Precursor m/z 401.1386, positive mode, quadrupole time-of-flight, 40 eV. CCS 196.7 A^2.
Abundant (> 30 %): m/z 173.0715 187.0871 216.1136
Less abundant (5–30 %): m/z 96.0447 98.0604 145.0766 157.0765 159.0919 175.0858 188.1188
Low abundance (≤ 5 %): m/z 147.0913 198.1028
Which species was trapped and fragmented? [M+H]+. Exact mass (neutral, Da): 400.1302. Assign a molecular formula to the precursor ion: C20H22ClN4O3+. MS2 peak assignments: 216.1136 C12H14N3O+, 188.1188 C11H14N3+, 187.0871 C11H11N2O+, 175.0858 C10H11N2O+, 173.0715 C10H9N2O+, 159.0919 C10H11N2+, 157.0765 C10H9N2+, 145.0766 C9H9N2+. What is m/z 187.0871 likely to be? C11H11N2O+. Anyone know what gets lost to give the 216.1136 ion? C8H8ClNO2. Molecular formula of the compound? C20H21ClN4O3. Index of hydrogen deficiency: 12. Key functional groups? amide; methoxy; tertiary amine; benzene ring; pyridine; pyrimidine; aryl chloride. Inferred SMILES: COc1ccc(Cl)cc1NC(=O)CN(C)Cc1cc(=O)n2cccc(C)c2n1.
